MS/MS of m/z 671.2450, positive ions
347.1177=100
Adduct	[2M+Na]+
Formula	C19H17FN2O2
Instrument	Bruker timsTOF Pro 2
Collision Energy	40 eV
Ccs	245.3
